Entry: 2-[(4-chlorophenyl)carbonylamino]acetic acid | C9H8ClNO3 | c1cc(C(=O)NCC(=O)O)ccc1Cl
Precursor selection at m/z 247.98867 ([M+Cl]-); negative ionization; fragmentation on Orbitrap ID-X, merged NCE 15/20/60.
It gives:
[111.00043, 2] / [168.02157, 19] / [212.01147, 100]
